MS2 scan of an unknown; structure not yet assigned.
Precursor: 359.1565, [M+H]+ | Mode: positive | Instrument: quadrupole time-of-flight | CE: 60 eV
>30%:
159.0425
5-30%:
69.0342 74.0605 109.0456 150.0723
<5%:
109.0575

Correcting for [M+H]+, the parent compound comes out at 359.1565 - 1.0073 = 358.1492 Da.
73 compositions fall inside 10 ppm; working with C17H21F3N2O3 (-3.4 ppm; RDBE 7).
Interpretation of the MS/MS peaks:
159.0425 C8H6F3+, loss of C9H16N2O3
74.0605 C3H8NO+, loss of C14H14F3NO2
69.0342 C4H5O+, loss of C13H17F3N2O2
Pieces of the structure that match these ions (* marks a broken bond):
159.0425 *Cc1ccccc1C(F)(F)F
74.0605 *NC(*)C(C)O
69.0342 *C(=O)C1CC1
Best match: 2-(cyclopropylformamido)-3-hydroxy-N-methyl-N-{[2-(trifluoromethyl)phenyl]methyl}butanamide (C17H21F3N2O3), SMILES CC(O)C(NC(=O)C1CC1)C(=O)N(C)Cc1ccccc1C(F)(F)F
